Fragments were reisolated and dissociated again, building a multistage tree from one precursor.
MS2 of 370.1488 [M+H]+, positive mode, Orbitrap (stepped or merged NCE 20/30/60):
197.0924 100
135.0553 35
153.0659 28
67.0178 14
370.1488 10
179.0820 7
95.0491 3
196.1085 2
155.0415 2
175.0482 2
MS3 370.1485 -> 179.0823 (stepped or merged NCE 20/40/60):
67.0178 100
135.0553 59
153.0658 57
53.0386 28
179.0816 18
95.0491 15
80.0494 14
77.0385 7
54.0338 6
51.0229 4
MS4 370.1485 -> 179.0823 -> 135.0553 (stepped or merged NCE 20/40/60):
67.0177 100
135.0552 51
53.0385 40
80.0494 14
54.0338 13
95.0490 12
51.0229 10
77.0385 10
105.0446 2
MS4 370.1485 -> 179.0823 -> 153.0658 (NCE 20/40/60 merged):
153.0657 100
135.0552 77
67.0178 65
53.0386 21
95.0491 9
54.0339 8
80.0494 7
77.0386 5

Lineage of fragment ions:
C16H19F3N5O2+ -(C7H8F3N3)-> C9H11N2O2+ -(C2H4O)-> C7H7N2O+
C16H19F3N5O2+ -(C7H8F3N3)-> C9H11N2O2+ -(C2H2)-> C7H9N2O2+
FORMULA	C16H18F3N5O2
SMILES	CC1Cc2c(C(=O)N3CCc4[nH]nc(C(F)(F)F)c4C3)n[nH]c2C(C)O1
